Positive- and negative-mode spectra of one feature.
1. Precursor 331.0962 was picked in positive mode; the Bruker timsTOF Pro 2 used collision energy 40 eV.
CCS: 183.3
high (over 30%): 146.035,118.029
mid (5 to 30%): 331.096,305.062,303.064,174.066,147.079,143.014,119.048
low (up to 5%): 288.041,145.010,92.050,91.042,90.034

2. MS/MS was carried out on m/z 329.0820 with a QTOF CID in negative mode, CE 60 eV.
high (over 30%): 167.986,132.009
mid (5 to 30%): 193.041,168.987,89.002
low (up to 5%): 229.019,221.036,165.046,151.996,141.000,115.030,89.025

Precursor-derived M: 330.0889 from 331.0962 as [M+H]+; 330.0893 from 329.0820 as [M-H]-.
Question: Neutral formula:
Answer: C16H15ClN4O2
Question: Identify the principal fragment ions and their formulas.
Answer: from the [M+H]+ precursor, 303.064 C14H12ClN4O2+, 288.041 C13H9ClN4O2+, 174.066 C9H8N3O+, 146.035 C7H4N3O+, 118.029 C7H4NO+
Question: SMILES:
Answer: CCn1nnc2cc(C(=O)Nc3ccc(OC)c(Cl)c3)ccc21
Question: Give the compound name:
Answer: N-(3-chloro-4-methoxyphenyl)-1-ethyl-1H-1,2,3-benzotriazole-5-carboxamide
